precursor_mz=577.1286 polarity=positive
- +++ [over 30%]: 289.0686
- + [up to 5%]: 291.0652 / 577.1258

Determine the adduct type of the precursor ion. [2M+H]+
Give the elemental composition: C11H16N2O3S2
Looking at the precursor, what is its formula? C22H33N4O6S4+
What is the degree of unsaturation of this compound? 5
Instrument: Bruker timsTOF Pro 2
CE: 20 eV
CCS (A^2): 210.9
